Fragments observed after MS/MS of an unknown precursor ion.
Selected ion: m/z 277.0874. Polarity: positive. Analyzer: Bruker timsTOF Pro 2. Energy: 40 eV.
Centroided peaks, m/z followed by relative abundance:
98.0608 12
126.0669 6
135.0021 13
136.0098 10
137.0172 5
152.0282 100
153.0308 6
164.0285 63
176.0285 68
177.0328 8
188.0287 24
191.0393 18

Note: [M+H]+ assumed; M = 277.0874 - 1.0073 = 276.0801 Da.
Filtering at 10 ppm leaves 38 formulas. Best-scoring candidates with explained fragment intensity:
C6H15F2N4O4P +0.8 ppm, 95%
C11H12N6OS +2.9 ppm, 96%
C10H14ClFN4O2 +4.3 ppm, 94%
C9H14FN4O3P +5.0 ppm, 91%
Scoring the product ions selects C11H12N6OS (mass error +2.9 ppm, RDBE 9).
Assign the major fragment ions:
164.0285 C7H6N3S+, loss of C4H7N3O
152.0282 C6H6N3S+, loss of C5H7N3O
137.0172 C6H5N2S+, loss of C5H8N4O
136.0098 C6H4N2S+, loss of C5H9N4O
135.0021 C6H3N2S+, loss of C5H10N4O
126.0669 C5H8N3O+, loss of C6H5N3S
In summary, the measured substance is COCc1nnc(CNc2ncnc3sccc23)[nH]1, of composition C11H12N6OS.
